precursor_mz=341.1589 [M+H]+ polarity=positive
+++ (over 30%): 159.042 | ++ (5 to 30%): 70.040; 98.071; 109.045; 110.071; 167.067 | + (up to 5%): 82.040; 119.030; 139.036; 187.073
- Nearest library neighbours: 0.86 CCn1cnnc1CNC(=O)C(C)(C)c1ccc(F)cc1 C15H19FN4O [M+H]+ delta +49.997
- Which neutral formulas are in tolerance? C15H26F2O4S (-1.1 ppm), C16H19F3N4O (+1.6 ppm), C14H27ClFN2O2P (+9.9 ppm); 50 CHNOPSFCl formulas within 10 ppm
- So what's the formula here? C16H19F3N4O
- For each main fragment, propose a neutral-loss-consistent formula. 187.073 C10H10F3+, 110.071 C5H8N3+, 109.045 C7H6F+, 98.071 C4H8N3+, 70.040 C2H4N3+
- Give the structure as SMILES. CCn1cnnc1CNC(=O)C(C)(C)c1cccc(C(F)(F)F)c1
- Instrument: Bruker timsTOF Pro 2
- Which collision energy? 60 eV
- Collision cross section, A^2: 175.2
